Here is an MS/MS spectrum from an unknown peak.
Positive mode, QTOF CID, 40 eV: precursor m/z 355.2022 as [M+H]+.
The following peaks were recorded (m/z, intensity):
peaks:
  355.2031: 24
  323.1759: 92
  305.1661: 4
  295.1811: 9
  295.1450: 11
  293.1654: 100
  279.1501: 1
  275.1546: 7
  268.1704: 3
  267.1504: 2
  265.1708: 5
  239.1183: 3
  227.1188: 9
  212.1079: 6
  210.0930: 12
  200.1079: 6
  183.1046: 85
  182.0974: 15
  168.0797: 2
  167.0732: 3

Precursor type [M+H]+; M(neutral) = 355.2022 - 1.0073 = 354.1949 Da.
10 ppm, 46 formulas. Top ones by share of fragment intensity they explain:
C12H28FN6O3P +1.3 ppm, 73%
C21H26N2O3 +1.6 ppm, 96%
C13H30N4O5S +3.5 ppm, 94%
C15H27N6O2P +4.6 ppm, 88%
C14H23FN8O2 +6.0 ppm, 90%
Parsimony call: C21H26N2O3 (+1.6 ppm, RDBE 10) beats C13H30N4O5S, which covers the fragments equally but needs more heteroatom kinds.
Top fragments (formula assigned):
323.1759 C20H23N2O2+, loss of methanol (CH4O)
295.1450 C18H19N2O2+, loss of C3H8O
293.1654 C19H21N2O+, loss of C2H6O2
227.1188 C14H15N2O+, loss of C7H12O2
210.0930 C14H12NO+, loss of C7H15NO2
183.1046 C13H13N+, loss of C8H14NO3
182.0974 C13H12N+, loss of C8H15NO3
These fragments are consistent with 2-cyclopropyl-N-[(4-methoxyoxan-4-yl)methyl]-6-methylquinoline-4-carboxamide, C21H26N2O3 (COC1(CNC(=O)c2cc(C3CC3)nc3ccc(C)cc23)CCOCC1).
